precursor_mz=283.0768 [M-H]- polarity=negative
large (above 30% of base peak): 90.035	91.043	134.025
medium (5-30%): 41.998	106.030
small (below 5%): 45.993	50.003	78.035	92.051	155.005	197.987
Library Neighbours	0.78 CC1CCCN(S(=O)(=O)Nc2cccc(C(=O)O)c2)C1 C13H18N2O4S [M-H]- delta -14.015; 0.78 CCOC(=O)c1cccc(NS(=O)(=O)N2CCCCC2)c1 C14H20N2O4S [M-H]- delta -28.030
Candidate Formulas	C12H14ClFN4O (+0.2 ppm), C12H13F5O2 (+1.8 ppm), C14H18Cl2N2 (-2.2 ppm), C10H10F2N6O2 (+2.6 ppm), C12H16N2O4S (+3.5 ppm); 21 CHNOPSFCl formulas within 5 ppm
Formula	C12H16N2O4S
Fragments	134.025 C7H4NO2-; 91.043 C6H5N-; 90.035 C6H4N-
Smiles	O=C(O)c1ccccc1NS(=O)(=O)N1CCCCC1
Name	2-[(piperidine-1-sulfonyl)amino]benzoic acid
Instrument	Orbitrap ID-X
Collision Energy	NCE 60%
